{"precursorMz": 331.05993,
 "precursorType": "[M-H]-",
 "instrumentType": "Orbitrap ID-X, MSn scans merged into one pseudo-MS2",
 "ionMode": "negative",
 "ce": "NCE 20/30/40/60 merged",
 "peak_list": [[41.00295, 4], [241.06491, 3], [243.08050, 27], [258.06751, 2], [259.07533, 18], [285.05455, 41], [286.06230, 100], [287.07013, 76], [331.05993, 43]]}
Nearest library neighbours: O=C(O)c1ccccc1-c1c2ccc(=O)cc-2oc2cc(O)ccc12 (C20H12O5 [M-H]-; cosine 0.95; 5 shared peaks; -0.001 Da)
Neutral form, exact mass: 332.0685
Molecular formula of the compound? C20H12O5
Parent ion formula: C20H11O5-
Suggested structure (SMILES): O=C1OC2(c3ccc(O)cc3Oc3cc(O)ccc32)c2ccccc21
Structure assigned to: fluorescein
